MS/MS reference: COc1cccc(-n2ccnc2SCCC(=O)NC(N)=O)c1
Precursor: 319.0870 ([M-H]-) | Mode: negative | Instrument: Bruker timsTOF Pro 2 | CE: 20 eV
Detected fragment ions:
major (>30%): 205.0441
moderate (5-30%): 276.0816 259.0551
minor (<5%): 319.0863 242.0928
